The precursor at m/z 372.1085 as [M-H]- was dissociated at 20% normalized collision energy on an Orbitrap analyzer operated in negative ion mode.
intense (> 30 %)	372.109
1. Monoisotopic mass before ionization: 373.1159
2. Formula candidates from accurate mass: C17H21F2NO4S (-0.4 ppm), C19H19NO7 (-1.0 ppm), C18H14F3N5O (+2.0 ppm), C12H21F6NO3S (+3.1 ppm), C9H21Cl2F4N7 (-3.7 ppm); 55 CHNOPSFCl formulas within 5 ppm
3. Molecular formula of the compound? C17H21F2NO4S
4. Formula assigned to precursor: C17H20F2NO4S-
